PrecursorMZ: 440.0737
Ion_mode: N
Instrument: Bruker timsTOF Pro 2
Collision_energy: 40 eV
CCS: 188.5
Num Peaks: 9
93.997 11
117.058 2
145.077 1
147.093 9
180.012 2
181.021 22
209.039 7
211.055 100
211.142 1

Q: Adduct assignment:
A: [M-H]-
Q: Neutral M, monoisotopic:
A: 441.0817
Q: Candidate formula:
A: C21H19N3O4S2
Q: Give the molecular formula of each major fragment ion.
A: 211.055 C9H11N2O2S-, 209.039 C9H9N2O2S-, 181.021 C8H7NO2S-, 147.093 C9H11N2-, 93.997 CH4NO2S-
Q: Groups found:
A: amide, sulfonamide, benzene ring, thiophene
Q: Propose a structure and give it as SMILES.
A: CNS(=O)(=O)c1ccc2c(c1)N(C(=O)c1ccccc1NC(=O)c1cccs1)CC2
